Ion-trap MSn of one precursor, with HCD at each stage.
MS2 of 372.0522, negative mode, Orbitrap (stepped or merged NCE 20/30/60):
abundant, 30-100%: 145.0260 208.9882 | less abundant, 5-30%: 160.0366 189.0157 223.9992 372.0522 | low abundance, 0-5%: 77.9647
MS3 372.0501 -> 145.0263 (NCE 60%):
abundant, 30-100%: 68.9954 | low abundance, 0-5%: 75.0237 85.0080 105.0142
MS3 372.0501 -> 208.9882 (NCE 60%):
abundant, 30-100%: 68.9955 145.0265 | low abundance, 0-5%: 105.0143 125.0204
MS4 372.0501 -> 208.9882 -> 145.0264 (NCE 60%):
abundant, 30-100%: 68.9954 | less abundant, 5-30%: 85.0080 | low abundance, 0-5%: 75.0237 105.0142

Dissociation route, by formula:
C16H13F3NO4S- -(C9H9NO4S)-> C7H4F3-
1. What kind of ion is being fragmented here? [M-H]-
2. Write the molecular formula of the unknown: C16H14F3NO4S
3. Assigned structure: c1ccc(S(=O)(=O)NC(Cc2ccccc2)C(=O)O)c(C(F)(F)F)c1
